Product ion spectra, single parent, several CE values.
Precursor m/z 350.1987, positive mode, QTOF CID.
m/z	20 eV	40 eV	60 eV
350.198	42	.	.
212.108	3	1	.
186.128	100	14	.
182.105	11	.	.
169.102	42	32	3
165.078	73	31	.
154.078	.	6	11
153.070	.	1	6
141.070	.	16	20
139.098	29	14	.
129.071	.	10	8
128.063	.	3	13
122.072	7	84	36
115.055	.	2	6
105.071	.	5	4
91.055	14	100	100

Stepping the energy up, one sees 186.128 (C13H16N+) lose its lead to 91.055 (C7H7+).
adduct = [M+H]+
formula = C20H23N5O
smiles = O=C(NCc1nc(C2CC2)n[nH]1)N1C2C=C(c3ccccc3)CC1CC2
